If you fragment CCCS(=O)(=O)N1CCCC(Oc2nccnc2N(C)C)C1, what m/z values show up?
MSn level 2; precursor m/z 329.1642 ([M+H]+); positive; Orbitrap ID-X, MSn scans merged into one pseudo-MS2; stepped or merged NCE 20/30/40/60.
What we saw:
Tall [above 30% of base peak] at m/z 84.0805, 136.0425, 140.0817, 190.0894, 329.1638.
Medium [5-30%] at m/z 41.0385, 43.0542, 56.0493, 69.0446, 98.0473, 125.0581, 148.0425.
